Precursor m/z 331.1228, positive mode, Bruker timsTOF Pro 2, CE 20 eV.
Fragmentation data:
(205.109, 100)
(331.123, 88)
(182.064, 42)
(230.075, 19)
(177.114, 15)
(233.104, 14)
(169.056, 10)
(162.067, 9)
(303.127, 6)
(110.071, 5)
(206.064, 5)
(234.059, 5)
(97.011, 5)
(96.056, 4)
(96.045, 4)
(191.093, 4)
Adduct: [M+H]+
Formula: C16H18N4O2S
Rdbe: 10
Smiles: Cn1cc(-c2cc(CN3CCOC(c4ccsc4)C3)on2)cn1
